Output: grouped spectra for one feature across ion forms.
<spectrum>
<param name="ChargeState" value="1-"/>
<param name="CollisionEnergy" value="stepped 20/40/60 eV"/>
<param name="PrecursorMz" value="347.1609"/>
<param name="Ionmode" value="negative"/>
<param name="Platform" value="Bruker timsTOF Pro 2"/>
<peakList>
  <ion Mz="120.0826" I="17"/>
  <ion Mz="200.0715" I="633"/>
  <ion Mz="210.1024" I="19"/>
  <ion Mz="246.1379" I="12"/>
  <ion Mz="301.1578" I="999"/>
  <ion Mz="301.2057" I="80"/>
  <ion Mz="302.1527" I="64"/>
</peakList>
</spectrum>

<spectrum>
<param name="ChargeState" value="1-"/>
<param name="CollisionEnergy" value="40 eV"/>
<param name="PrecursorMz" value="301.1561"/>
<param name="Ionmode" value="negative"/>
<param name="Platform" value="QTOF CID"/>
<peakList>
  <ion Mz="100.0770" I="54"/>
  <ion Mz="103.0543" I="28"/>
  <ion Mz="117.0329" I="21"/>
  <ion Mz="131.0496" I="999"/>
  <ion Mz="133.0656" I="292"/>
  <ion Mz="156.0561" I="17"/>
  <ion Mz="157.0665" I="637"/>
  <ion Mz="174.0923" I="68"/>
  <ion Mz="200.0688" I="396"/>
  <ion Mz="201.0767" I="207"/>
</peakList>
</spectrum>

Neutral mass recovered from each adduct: 302.1627 from 347.1609 as [M+HCOO]-; 302.1634 from 301.1561 as [M-H]-.
Composition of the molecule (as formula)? C17H22N2O3
Annotate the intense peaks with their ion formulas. from the [M-H]- precursor, 174.0923 C11H12NO-; 157.0665 C11H9O-; 133.0656 C9H9O-; 131.0496 C9H7O-; 100.0770 C5H10NO-
Which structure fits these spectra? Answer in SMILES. Cc1c(C(C)NC(=O)N2CCCC2CO)oc2ccccc12
